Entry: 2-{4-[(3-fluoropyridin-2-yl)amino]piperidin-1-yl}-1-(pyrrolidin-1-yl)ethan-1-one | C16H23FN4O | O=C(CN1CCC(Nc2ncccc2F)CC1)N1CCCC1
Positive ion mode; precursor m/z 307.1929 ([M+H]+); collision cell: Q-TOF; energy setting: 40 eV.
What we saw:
165.083:100;151.067:2;150.060:2;113.052:2;98.098:7;96.082:23;84.082:9
